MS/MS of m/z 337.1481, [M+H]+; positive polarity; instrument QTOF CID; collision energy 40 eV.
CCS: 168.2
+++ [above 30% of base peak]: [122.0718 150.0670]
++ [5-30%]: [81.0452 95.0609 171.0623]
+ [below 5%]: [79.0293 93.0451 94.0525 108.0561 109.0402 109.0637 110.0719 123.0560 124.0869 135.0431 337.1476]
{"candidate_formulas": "C18H22ClFN2O (+1.1 ppm), C16H18F2N4O2 (+3.1 ppm), C14H24O9 (-3.6 ppm), C10H20F4N4O4 (-3.7 ppm); 52 CHNOPSFCl formulas within 10 ppm", "formula": "C16H18F2N4O2", "smiles": "CN(CC(=O)NCc1cccc(OCC(F)F)c1)c1cnccn1"}
